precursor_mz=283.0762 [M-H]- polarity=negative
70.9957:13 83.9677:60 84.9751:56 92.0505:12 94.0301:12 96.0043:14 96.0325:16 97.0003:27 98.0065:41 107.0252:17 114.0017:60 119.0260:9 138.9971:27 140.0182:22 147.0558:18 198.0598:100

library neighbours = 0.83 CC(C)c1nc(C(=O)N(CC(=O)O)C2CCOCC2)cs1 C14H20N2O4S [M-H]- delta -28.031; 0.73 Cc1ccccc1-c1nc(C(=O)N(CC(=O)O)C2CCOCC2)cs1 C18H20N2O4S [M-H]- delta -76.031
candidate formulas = C12H16N2O4S (+1.4 ppm), C13H17FN2S2 (+6.2 ppm), C8H9F5N6 (+9.1 ppm); 43 CHNOPSFCl formulas within 10 ppm
formula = C12H16N2O4S
fragments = 140.0182 C6H6NOS-; 138.9971 C5H3N2OS-; 114.0017 C4H4NOS-; 98.0065 C4H4NS-; 97.0003 C4H3NS-; 94.0301 C5H4NO-; 92.0505 C6H6N-
name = 2-[1-(2-methyl-1,3-thiazol-4-yl)-N-(oxan-4-yl)formamido]acetic acid
smiles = Cc1nc(C(=O)N(CC(=O)O)C2CCOCC2)cs1
instrument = Bruker timsTOF Pro 2
collision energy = 60 eV
ccs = 169.3
